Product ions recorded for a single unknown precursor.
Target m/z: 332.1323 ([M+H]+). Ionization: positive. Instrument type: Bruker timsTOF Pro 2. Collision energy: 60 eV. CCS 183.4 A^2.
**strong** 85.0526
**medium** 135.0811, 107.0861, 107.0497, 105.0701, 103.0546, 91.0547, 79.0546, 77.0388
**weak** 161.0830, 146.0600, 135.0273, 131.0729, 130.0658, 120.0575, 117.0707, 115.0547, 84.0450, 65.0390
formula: C18H21NO3S
groups: amide; benzene ring
smiles: CCc1ccc(OCC(=O)NCCS(=O)c2ccccc2)cc1
